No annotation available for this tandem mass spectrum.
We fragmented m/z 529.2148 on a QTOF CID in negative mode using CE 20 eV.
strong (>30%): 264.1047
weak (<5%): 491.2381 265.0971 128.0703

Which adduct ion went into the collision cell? [2M-H]-
Which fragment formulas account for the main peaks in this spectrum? 264.1047 C14H15FNO3-
Which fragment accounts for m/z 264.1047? C14H15FNO3-
What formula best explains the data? C14H16FNO3
IHD? 7
Connectivity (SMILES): C(C(=O)N1CCCCC1C(=O)O)c1ccc(F)cc1
